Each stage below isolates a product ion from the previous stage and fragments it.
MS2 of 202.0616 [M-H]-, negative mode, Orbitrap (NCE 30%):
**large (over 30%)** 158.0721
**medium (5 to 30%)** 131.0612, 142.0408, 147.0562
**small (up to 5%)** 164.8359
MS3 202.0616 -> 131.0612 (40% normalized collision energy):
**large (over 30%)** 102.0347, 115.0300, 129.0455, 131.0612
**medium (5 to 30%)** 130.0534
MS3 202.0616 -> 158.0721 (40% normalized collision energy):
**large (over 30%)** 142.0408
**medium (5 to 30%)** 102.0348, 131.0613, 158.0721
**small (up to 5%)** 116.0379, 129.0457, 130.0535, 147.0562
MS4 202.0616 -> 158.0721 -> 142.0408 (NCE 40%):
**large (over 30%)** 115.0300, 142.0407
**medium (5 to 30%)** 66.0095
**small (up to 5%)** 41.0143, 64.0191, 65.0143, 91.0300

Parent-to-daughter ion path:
C10H8N3O2- -(C2HNO2)-> C8H7N2-
C10H8N3O2- -(CO2)-> C9H8N3- -(CH4)-> C8H4N3-
Q: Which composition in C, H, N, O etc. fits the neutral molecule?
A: C10H9N3O2
Q: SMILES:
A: O=C(O)CNc1ncnc2ccccc12
